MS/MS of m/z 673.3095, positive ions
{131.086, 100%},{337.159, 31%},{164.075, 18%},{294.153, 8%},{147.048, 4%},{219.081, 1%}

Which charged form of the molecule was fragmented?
[2M+H]+
Proposed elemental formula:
C17H24N2O3S
Functional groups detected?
sulfone; urea; benzene ring
Identify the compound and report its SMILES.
O=C(NCc1ccc2c(c1)CCC2)NCC1CCS(=O)(=O)CC1
Instrument:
Bruker timsTOF Pro 2
Collision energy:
40 eV
CCS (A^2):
251.6
